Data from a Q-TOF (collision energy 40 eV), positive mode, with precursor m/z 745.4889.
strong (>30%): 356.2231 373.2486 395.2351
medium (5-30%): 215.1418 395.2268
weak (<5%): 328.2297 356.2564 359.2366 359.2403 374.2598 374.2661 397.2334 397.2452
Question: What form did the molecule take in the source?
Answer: [2M+H]+
Question: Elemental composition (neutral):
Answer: C22H32N2O3
Question: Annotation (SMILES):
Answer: CC1(C)CCC(C)(C)c2cc(C(=O)NCC3(C(N)=O)CCOCC3)ccc21
